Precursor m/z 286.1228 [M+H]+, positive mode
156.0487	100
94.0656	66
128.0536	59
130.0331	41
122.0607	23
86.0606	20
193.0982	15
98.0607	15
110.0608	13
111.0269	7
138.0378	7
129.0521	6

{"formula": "C12H19N3O3S", "groups": "amide; lactam; thioether", "smiles": "CC(=O)NCCNC(=O)C1CSC2(C)CCC(=O)N12", "instrument": "Bruker timsTOF Pro 2", "collision_energy": "40 eV", "ccs": "161.4"}
